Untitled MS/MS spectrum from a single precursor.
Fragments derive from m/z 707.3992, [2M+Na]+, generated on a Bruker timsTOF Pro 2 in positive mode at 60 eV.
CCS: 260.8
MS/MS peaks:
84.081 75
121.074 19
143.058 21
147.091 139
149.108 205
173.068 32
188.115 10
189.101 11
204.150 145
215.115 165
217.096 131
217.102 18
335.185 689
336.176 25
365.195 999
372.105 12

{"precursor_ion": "C38H52N8NaO4+", "fragments": "365.195 C19H26N4NaO2+, 335.185 C18H24N4NaO+, 215.115 C11H16N2NaO+, 204.150 C12H18N3+, 173.068 C8H10N2NaO+, 149.108 C9H13N2+, 147.091 C9H11N2+, 84.081 C5H10N+", "formula": "C19H26N4O2", "rdbe": "9", "smiles": "CCN(C(=O)c1ccn(C)c1C)C1CN(C(=O)c2ccn(C)c2C)C1"}
